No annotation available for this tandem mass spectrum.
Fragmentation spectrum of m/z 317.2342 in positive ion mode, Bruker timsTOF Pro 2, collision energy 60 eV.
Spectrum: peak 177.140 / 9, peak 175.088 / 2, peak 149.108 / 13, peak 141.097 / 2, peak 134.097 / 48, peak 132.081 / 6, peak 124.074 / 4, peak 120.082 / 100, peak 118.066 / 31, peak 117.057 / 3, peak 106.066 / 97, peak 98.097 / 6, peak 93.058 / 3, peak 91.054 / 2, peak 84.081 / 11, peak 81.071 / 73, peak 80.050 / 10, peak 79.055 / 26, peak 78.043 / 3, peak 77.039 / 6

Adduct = [M+H]+
Fragments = 134.097 C9H12N+; 120.082 C8H10N+; 118.066 C8H8N+; 106.066 C7H8N+; 81.071 C6H9+
Formula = C18H28N4O
Groups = primary amine; aniline nitrogen; urea; benzene ring
Smiles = C1CN(C(=O)NC2CCC(CN)C2)CCN(c2ccccc2)C1
